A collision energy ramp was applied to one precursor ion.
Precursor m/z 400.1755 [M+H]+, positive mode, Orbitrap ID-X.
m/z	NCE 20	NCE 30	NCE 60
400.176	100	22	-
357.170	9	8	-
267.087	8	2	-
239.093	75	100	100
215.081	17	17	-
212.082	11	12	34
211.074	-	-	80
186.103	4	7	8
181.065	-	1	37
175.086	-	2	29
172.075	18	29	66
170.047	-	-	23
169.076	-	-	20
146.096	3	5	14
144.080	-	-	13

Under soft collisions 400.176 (C23H22N5O2+) leads; under hard collisions 239.093 (C13H11N4O+) leads.
Composition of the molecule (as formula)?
C23H21N5O2
Q: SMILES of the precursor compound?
Cc1nc(-c2ccccc2)cc2nn(CC(=O)N3CCCc4ccccc43)c(=O)n12
